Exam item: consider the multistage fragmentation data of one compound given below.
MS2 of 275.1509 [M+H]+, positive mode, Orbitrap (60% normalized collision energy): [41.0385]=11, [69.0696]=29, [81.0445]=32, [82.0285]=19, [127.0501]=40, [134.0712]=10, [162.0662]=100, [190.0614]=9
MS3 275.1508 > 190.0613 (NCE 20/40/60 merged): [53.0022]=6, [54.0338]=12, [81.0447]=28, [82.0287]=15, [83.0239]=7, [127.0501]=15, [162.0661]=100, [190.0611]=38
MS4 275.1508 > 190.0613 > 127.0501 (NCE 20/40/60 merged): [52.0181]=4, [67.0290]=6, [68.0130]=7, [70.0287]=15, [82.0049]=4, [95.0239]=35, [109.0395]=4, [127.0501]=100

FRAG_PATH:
C14H19N4O2+ -(C5H11N)-> C9H8N3O2+
{"formula": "C14H18N4O2", "smiles": "COc1ccc2nc(C)c(C(=O)N3CCCCC3)n2n1"}
